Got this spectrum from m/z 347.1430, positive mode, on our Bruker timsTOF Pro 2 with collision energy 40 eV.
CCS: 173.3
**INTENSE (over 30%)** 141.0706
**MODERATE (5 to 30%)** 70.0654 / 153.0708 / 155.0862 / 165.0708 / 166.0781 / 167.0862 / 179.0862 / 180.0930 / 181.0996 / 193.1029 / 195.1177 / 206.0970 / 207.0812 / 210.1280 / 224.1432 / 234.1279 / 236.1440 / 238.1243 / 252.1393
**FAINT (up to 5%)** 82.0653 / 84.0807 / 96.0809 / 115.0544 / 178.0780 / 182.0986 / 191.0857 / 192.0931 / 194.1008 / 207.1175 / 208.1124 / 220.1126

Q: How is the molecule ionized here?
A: [M+H]+
Q: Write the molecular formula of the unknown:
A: C18H22N2O3S
Q: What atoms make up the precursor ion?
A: C18H23N2O3S+
Q: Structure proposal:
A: N1(C(=O)CS(=O)(=O)NC)CCCC1Cc1ccc2ccccc2c1
